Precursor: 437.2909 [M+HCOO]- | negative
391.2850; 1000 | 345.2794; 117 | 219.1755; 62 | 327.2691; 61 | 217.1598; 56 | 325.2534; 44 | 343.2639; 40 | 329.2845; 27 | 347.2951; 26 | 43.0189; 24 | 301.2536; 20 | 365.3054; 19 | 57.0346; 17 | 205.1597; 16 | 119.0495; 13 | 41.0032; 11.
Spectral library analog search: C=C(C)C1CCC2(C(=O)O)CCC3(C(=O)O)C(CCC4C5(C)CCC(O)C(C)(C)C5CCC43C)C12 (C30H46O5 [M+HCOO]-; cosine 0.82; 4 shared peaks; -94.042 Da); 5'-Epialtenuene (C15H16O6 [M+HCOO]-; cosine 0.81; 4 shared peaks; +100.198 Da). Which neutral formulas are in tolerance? C24H40O4 (+0.1 ppm), C17H40N6O2S (-1.7 ppm), C18H41N4O3P (+2.7 ppm), C25H36N4 (-3.3 ppm); 10 CHNOPSFCl formulas within 5 ppm. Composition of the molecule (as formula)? C24H40O4. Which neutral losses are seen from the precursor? CH2O2 (formic acid from the adduct) to 391.2850. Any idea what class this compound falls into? Lipids and lipid-like molecules > Steroids and steroid derivatives. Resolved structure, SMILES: CC(CCC(=O)O)C1CCC2C3C(O)CC4CCCCC4(C)C3CC(O)C12C. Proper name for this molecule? Isodeoxycholic acid. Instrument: Orbitrap ID-X, MSn scans merged into one pseudo-MS2. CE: merged NCE 15/20/40/60.
